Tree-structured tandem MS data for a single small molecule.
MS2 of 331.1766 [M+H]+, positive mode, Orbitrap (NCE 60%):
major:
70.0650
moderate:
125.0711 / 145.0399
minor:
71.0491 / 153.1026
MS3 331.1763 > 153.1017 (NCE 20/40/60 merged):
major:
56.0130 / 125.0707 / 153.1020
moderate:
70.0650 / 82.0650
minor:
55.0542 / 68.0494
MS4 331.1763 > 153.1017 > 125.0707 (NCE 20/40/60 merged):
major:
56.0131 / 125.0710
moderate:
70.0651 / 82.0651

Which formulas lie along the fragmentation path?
C17H23N4O3+ -(C9H10N2O2)-> C8H13N2O+ -(C2H4)-> C6H9N2O+
FORMULA: C17H22N4O3
SMILES: COCCCNC(=O)N1CCCC1c1nc(-c2ccccc2)no1
